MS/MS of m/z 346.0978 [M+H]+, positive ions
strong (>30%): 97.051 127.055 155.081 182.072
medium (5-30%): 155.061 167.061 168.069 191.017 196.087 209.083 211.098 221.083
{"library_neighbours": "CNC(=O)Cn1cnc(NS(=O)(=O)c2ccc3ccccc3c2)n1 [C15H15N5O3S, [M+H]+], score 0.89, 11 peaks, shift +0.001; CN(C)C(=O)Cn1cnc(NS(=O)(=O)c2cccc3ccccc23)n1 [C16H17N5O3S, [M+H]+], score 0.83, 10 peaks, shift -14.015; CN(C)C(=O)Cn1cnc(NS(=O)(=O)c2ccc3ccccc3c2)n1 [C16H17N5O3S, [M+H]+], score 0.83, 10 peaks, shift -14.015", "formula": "C15H15N5O3S", "groups": "amide; sulfonamide; benzene ring", "smiles": "S(=O)(=O)(Nc1ncn(CC(=O)NC)n1)c1cccc2ccccc12", "instrument": "Bruker timsTOF Pro 2", "collision_energy": "40 eV", "ccs": "180.5"}
